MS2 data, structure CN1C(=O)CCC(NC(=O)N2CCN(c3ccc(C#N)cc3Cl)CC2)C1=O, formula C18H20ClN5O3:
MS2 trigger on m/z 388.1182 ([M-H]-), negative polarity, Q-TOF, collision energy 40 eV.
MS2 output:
110.025 / 0.03 (C5H4NO2-); 111.056 / 0.20 (C5H7N2O-); 115.029 / 0.09 (C7H3N2-); 125.036 / 0.04 (C5H5N2O2-); 139.051 / 0.13 (C6H7N2O2-); 141.067 / 0.03 (C6H9N2O2-); 151.006 / 0.56 (C7H4ClN2-); 164.015 / 0.17; 167.046 / 0.16 (C7H7N2O3-); 220.065 / 1.00 (C11H11ClN3-)
CCS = 196.7
